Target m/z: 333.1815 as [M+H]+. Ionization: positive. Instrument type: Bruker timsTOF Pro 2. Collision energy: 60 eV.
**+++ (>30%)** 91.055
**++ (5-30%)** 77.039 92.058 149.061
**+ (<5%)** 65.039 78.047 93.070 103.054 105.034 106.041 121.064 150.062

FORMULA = C18H24N2O4
PRECURSOR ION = C18H25N2O4+
FRAGMENTS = 149.061 C9H9O2+; 106.041 C7H6O+; 93.070 C7H9+; 91.055 C7H7+; 77.039 C6H5+
GROUPS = amide, lactam, methoxy, benzene ring
NAME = 3-methoxy-2-methyl-N-[(2S,3S)-6-oxo-2-(oxolan-2-yl)piperidin-3-yl]benzamide
SMILES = COc1cccc(C(=O)NC2CCC(=O)NC2C2CCCO2)c1C
